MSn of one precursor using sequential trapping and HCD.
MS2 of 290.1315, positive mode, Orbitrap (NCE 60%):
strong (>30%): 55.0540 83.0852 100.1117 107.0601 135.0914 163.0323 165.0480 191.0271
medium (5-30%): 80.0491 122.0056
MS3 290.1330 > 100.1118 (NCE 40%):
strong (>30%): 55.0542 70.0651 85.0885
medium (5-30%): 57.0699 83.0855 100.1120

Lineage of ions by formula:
C15H20N3OS+ -(C9H6N2OS)-> C6H14N+
- Adduct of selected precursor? [M+H-H2O]+
- Which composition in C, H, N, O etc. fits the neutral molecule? C15H21N3O2S
- Write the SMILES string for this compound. CC(C)(O)C(C)(C)NC(=O)c1cc(-c2csc(C)n2)c[nH]1
